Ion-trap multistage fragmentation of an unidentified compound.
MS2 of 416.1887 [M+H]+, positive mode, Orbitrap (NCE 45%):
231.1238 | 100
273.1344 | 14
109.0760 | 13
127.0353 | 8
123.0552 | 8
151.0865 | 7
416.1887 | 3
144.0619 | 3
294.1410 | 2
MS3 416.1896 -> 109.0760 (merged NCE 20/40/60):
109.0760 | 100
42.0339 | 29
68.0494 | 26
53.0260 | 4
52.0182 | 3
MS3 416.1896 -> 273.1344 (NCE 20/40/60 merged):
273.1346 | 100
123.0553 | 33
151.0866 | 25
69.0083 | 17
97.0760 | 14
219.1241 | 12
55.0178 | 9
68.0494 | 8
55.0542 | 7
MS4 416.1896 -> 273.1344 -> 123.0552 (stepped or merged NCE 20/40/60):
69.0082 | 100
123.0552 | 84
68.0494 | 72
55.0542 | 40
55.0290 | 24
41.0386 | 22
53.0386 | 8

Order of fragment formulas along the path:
C21H24F2N5O2+ -(C15H15F2N3O2)-> C6H9N2+
C21H24F2N5O2+ -(C7H7F2N)-> C14H17N4O2+ -(C8H10N2O)-> C6H7N2O+
- MolecularFormula: C21H23F2N5O2
- Top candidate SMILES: Cc1nn(-c2nc(=O)c(C)c(C)[nH]2)c(C)c1CCC(=O)NCc1c(F)cccc1F
